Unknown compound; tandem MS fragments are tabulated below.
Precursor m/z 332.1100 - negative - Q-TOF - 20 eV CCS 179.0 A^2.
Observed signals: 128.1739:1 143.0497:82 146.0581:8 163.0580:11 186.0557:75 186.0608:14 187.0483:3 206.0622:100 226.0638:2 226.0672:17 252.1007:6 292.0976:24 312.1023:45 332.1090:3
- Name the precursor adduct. [M-H]-
- Predicted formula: C18H17F2NO3
- Can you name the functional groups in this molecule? amide; phenol; benzene ring
- Annotation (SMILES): O=C(NCc1ccc(O)cc1)C1Cc2ccccc2OC1C(F)F
